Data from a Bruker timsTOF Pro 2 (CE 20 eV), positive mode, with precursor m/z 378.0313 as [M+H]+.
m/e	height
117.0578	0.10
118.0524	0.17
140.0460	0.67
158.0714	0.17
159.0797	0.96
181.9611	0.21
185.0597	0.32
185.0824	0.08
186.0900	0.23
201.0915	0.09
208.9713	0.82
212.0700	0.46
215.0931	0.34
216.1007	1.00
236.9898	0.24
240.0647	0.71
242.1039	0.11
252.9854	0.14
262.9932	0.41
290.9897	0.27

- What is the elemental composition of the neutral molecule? C13H12BrN7O2
- Groups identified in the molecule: amide, benzene ring, aryl bromide
- Canonical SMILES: CNC(=O)Cc1noc(Cn2nnc(-c3ccc(Br)cc3)n2)n1
